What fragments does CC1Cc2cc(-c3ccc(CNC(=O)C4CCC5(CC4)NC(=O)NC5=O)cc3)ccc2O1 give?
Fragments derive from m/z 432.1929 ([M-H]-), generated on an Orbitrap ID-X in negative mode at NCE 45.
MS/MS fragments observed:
medium at m/z 61.988,94.029 [C5H4NO-],95.013 [C5H3O2-],124.076 [C7H10NO-],137.040,149.072 [C8H9N2O-],167.082 [C8H11N2O2-],193.061 [C9H9N2O3-],210.088 [C9H12N3O3-],292.133 [C19H18NO2-],361.192 [C23H25N2O2-],432.193 [C25H26N3O4-].
large at m/z 41.998 [CNO-].
